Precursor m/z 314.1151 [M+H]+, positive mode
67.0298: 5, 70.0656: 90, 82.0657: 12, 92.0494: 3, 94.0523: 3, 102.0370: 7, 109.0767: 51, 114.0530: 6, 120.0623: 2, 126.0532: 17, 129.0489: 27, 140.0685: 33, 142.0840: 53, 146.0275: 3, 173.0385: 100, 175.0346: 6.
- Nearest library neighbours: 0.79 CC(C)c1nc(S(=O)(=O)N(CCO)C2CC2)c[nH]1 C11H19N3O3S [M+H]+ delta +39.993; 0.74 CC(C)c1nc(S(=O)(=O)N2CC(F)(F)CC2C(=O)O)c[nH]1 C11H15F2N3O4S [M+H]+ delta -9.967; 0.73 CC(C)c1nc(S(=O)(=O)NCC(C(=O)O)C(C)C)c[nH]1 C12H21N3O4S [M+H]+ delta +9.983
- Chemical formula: C11H18F3N3O2S
- Putative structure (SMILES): CCN(CCC(F)(F)F)S(=O)(=O)c1c[nH]c(C(C)C)n1
- Instrument: Bruker timsTOF Pro 2
- Energy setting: 40 eV
- CCS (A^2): 162.3
